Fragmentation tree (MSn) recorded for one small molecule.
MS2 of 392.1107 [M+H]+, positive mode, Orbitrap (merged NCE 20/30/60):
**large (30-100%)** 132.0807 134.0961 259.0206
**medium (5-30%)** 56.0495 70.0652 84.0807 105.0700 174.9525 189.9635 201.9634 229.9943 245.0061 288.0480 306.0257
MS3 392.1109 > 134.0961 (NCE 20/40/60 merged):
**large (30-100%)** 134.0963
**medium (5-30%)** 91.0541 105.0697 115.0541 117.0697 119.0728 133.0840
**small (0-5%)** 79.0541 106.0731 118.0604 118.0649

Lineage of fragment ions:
C18H22N3O3S2+ -(C9H10N2O3S2)-> C9H12N+
{"formula": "C18H21N3O3S2", "smiles": "O=C(NCC1CNC1)c1sccc1S(=O)(=O)N1CCc2ccccc2C1"}
